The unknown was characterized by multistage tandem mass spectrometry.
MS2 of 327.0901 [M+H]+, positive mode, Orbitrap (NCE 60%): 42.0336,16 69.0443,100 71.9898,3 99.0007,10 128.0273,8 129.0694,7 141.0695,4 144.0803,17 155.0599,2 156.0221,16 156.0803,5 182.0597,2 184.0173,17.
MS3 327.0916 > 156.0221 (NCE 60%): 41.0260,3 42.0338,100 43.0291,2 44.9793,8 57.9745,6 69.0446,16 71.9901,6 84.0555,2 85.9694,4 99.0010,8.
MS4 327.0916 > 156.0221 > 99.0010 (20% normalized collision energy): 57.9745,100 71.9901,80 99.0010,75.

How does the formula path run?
C16H15N4O2S+ -(C11H9NO)-> C5H6N3OS+ -(C2H3NO)-> C3H3N2S+
formula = C16H14N4O2S
smiles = Cc1n[nH]c(SCC(=O)Nc2ccc3ccccc3c2)nc1=O
